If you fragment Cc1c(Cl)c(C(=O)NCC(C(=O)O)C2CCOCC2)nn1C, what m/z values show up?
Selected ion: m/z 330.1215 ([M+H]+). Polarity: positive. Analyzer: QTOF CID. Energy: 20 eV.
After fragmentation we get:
major | 95.050 [C6H7O+], 139.076 [C8H11O2+], 157.017 [C6H6ClN2O+], 186.044 [C7H9ClN3O+], 312.112 [C14H19ClN3O3+]
moderate | 95.086 [C7H11+], 174.044 [C6H9ClN3O+], 330.123 [C14H21ClN3O4+]
minor | 93.071 [C7H9+], 97.065 [C6H9O+], 157.087 [C8H13O3+]
